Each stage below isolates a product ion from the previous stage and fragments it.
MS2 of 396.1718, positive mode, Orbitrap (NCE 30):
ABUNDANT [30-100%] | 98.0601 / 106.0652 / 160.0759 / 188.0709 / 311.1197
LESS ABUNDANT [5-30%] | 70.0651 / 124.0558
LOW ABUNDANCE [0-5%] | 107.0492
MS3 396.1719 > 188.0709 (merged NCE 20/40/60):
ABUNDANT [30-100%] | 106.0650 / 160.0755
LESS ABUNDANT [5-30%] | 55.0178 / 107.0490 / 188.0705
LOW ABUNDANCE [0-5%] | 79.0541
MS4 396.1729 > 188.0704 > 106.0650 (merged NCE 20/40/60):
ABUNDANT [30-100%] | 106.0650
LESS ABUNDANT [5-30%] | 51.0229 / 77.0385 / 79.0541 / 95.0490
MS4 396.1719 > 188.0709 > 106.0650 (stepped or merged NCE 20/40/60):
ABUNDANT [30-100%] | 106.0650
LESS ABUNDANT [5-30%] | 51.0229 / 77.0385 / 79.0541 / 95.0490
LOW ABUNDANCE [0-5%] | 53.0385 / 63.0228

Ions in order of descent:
C22H23FN3O3+ -(C11H13FN2O)-> C11H10NO2+ -(C4H2O2)-> C7H8N+
C22H23FN3O3+ -(C11H13FN2O)-> C11H10NO2+ -(C4H2O2)-> C7H8N+
{"adduct": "[M+H]+", "formula": "C22H22FN3O3", "smiles": "O=C(Nc1ccc(CN2CCCC2=O)cc1)C1CC(=O)N(c2ccccc2F)C1"}
